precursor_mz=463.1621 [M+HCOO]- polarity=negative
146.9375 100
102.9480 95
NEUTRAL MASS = 418.1641
FORMULA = C23H22N4O4
INSTRUMENT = Orbitrap ID-X
COLLISION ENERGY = NCE 60%
